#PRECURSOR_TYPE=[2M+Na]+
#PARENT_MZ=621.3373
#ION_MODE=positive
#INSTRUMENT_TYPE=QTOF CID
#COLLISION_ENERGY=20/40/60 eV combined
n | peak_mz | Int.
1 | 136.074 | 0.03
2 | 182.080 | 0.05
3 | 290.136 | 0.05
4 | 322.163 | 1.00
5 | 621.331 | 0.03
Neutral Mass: 299.1733
Formula: C15H25NO5
Fragments: 322.163 C15H25NNaO5+; 290.136 C14H21NNaO4+; 182.080 C7H13NNaO3+
Rdbe: 4
Groups: carboxylic acid; amide; methoxy; pyrrolidine
Smiles: COCC1(C(=O)O)CCCN1C(=O)CCC1CCOCC1
Name: 2-(methoxymethyl)-1-[3-(oxan-4-yl)propanoyl]pyrrolidine-2-carboxylic acid
